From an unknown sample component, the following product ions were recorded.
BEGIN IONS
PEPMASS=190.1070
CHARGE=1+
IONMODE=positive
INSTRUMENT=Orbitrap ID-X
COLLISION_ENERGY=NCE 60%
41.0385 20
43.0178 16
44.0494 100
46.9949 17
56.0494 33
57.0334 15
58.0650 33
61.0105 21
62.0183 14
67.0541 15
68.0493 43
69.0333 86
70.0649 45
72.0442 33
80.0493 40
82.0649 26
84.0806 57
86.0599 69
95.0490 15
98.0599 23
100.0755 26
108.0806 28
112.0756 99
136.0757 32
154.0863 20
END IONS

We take [M+H]+, so the intact neutral weighs 190.1070 - 1.0073 = 189.0997 Da.
Only C8H15NO4 fits within 5 ppm (-2.0 ppm, RDBE 2).
Working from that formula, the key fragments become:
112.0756 C6H10NO+, loss of C2H6O3
86.0599 C4H8NO+, loss of C4H8O3
84.0806 C5H10N+, loss of C3H6O4; tetrahydropyridinium (piperidine type)
80.0493 C5H6N+, loss of C3H10O4
70.0649 C4H8N+, loss of C4H8O4; pyrrolinium (proline/pyrrolidine immonium)
69.0333 C4H5O+, loss of C4H11NO3
68.0493 C4H6N+, loss of C4H10O4
56.0494 C3H6N+, loss of C5H10O4
44.0494 C2H6N+, loss of C6H10O4
Fragment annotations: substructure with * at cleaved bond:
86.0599 *C1C(O)CCN1*
Verdict: castanospermine, formula C8H15NO4, SMILES N12CCC(O)C1C(O)C(O)C(O)C2.
Some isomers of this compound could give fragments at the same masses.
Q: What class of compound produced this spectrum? Organoheterocyclic compounds > Indolizidines
